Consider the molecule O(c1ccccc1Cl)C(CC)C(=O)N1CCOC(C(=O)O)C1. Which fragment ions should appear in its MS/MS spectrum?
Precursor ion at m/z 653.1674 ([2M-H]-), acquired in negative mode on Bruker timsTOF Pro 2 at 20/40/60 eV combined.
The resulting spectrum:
326.0801; 100
126.9957; 9
152.0263; 5
130.0514; 2
Ion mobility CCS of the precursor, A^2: 235.1
